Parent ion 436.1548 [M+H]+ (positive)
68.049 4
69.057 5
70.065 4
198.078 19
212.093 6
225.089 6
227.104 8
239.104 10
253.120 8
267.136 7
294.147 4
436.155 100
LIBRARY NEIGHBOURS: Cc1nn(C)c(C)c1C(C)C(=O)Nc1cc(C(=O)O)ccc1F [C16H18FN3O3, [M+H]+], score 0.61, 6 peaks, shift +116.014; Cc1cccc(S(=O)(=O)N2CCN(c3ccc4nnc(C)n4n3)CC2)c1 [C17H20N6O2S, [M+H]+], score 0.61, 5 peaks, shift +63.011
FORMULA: C21H21N7O2S
PRECURSOR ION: C21H22N7O2S+
SMILES: O=S(=O)(c1ccccc1)N1CCCN(c2ccc3nnc(-c4cccnc4)n3n2)CC1
INSTRUMENT: Orbitrap ID-X
COLLISION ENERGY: stepped or merged NCE 20/60
